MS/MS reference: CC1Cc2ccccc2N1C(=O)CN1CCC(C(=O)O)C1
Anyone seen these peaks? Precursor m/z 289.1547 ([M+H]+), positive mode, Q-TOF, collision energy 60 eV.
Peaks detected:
>30%: 128.0712 | 5-30%: 110.0609; 82.0664; 83.0502 | <5%: 70.0667; 98.0612
